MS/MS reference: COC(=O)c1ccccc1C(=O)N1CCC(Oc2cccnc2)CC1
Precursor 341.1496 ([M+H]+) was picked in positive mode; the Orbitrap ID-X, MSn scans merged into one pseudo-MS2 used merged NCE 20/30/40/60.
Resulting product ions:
m/z	интенсивность
163.0388	1.00
95.0490	0.32
92.0255	0.29
77.0384	0.26
135.0439	0.17
133.0282	0.12
309.1233	0.12
96.0442	0.12
51.0229	0.10
105.0446	0.09
341.1492	0.08
105.0334	0.07
79.0540	0.06
53.0385	0.05
160.0392	0.04
246.1125	0.02
